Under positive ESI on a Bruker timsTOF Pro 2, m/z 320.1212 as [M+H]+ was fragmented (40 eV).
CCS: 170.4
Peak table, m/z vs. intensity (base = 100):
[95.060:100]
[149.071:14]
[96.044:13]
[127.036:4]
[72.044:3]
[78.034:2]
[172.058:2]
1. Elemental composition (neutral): C16H15F2N3O2
2. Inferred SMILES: O=C(Cc1cccc(F)c1F)NCCC(=O)Nc1ccncc1
3. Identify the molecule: 3-[2-(2,3-difluorophenyl)acetamido]-N-(pyridin-4-yl)propanamide
